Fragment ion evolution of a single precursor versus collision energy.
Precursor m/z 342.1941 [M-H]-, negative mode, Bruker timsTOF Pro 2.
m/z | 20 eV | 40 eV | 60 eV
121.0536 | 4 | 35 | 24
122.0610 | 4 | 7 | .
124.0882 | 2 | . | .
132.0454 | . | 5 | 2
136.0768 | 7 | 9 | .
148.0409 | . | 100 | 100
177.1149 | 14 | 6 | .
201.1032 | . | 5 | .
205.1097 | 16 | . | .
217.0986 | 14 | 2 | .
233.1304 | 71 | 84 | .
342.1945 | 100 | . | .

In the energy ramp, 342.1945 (C18H24N5O2-) starts as the base peak and 148.0409 (C8H6NO2-) ends as it.
Formula	C18H25N5O2
Smiles	C(=O)(Nc1cc(C)ccc1OC)C1CCCN1Cc1n[nH]c(CC)n1
Name	1-[(5-ethyl-1H-1,2,4-triazol-3-yl)methyl]-N-(2-methoxy-5-methylphenyl)pyrrolidine-2-carboxamide
